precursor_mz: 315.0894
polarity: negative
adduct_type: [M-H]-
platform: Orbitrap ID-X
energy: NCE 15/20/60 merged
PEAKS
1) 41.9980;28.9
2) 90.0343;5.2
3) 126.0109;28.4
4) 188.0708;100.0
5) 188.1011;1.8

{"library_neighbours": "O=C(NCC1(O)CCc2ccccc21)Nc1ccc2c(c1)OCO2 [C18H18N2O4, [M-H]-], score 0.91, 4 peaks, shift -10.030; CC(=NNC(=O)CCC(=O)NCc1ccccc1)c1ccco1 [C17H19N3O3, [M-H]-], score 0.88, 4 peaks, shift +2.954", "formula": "C17H17ClN2O2", "fragments": "188.0708 C11H10NO2-; 90.0343 C6H4N-; 41.9980 CNO-", "diagnostic_ions": "41.9980 = cyanate", "groups": "alcohol; urea; benzene ring; aryl chloride", "smiles": "O=C(NCC1(O)CCc2ccccc21)Nc1ccccc1Cl"}
